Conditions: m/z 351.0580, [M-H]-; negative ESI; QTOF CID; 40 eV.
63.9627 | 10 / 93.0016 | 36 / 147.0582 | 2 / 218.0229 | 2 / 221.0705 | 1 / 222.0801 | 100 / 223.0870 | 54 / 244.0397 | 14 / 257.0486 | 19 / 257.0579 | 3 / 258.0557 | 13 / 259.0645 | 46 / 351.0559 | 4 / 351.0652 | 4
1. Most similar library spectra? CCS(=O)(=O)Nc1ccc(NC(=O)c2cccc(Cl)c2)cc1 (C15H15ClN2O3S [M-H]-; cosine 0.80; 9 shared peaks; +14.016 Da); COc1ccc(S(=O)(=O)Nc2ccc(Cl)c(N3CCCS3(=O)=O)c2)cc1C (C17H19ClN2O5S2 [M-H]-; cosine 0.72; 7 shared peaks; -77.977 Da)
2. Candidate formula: C16H17ClN2O3S
3. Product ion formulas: 259.0645 C14H12ClN2O-, 257.0486 C14H10ClN2O-, 223.0870 C14H11N2O-, 222.0801 C14H10N2O-, 93.0016 C2H5O2S-
4. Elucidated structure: CCS(=O)(=O)Nc1ccc(NC(=O)c2ccc(Cl)cc2)cc1C
5. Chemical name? 4-chloro-N-(4-ethanesulfonamido-3-methylphenyl)benzamide
